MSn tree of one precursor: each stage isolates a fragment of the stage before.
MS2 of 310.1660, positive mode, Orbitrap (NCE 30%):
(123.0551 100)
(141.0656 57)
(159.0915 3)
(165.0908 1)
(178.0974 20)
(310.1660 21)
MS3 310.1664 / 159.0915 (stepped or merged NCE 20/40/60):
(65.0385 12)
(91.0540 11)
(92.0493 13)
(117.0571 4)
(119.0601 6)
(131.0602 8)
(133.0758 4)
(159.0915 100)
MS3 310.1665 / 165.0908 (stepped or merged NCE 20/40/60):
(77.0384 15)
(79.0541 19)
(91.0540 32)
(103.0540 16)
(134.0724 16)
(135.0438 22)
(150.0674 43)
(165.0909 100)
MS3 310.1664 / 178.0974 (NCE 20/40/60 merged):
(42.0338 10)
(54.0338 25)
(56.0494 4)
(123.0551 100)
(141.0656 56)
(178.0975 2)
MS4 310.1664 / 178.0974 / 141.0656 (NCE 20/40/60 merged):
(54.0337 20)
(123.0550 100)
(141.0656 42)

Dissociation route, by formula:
C17H20N5O+, minus C7H9N3O gives C10H11N2+
C17H20N5O+, minus C9H9N2 gives C8H11N3O+
C17H20N5O+, minus C8H8N2 gives C9H12N3O+
1. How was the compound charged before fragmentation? [M+H]+
2. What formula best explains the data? C17H19N5O
3. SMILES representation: Cc1cc(C(=O)N2CC(n3c(C)nc4ccccc43)C2)nn1C
